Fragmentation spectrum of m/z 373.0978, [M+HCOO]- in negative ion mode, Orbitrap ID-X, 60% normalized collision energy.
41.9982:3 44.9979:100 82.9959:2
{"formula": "C16H16N4O2S", "groups": "amide; methoxy; benzene ring; thiophene", "smiles": "c1cc(OC)ccc1Cn1cc(CNC(=O)c2cccs2)nn1"}
